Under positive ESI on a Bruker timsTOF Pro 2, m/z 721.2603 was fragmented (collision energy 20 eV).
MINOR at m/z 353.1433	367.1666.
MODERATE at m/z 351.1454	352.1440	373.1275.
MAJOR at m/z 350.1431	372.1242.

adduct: [2M+Na]+
formula: C18H23NO4S
fragments: 372.1242 C18H23NNaO4S+
groups: amide; sulfone; benzene ring; furan
smiles: C1(CNC(=O)c2cc3c(C)cccc3o2)(S(C)(=O)=O)CCCCC1
